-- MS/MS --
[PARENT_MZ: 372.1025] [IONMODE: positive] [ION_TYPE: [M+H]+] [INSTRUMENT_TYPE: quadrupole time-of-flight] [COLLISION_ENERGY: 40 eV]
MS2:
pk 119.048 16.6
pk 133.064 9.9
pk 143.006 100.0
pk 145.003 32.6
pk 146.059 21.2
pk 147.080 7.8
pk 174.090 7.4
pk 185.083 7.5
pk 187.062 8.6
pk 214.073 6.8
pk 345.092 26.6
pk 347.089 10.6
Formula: C18H15ClFN5O
Smiles: c1c(C(=O)N(Cc2c(F)cccc2Cl)C2CC2)ccnc1-n1cncn1
